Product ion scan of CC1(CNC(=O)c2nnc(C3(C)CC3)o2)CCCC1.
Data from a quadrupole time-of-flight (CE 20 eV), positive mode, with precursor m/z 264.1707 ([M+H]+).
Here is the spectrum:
83.050, int 4 <C5H7O+>; 97.102, int 4 <C7H13+>; 125.071, int 100 <C6H9N2O+>; 168.077, int 19 <C7H10N3O2+>; 264.171, int 53 <C14H22N3O2+>
